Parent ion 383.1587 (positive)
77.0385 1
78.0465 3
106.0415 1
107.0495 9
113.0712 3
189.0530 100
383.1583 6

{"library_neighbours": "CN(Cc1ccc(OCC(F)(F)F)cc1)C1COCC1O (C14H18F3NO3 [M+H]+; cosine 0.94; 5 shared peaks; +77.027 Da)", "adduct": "[M+H]+", "candidate_formulas": "C19H21F3N2O3 (+2.6 ppm), C9H19F5N8O3 (+3.7 ppm), C12H18F4N8O2 (+6.6 ppm), C19H27O6P (-8.1 ppm); 108 CHNOPSFCl formulas within 10 ppm", "formula": "C19H21F3N2O3", "fragments": "189.0530 C9H8F3O+; 107.0495 C7H7O+", "smiles": "Cc1ccoc1C(=O)N1CCN(Cc2ccc(OCC(F)(F)F)cc2)CC1", "instrument": "Bruker timsTOF Pro 2", "collision_energy": "20/40/60 eV combined", "ccs": "196.4"}
